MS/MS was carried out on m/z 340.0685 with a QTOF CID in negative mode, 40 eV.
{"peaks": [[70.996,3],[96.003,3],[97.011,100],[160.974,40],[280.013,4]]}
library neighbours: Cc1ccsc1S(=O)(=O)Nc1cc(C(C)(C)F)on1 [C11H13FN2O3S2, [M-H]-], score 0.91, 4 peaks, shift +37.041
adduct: [M-H]-
formula: C15H19NO4S2
fragments: 280.013 C12H10NO3S2-, 160.974 C5H5O2S2-, 97.011 C5H5S-
smiles: COCC(NS(=O)(=O)c1sccc1C)c1cccc(OC)c1
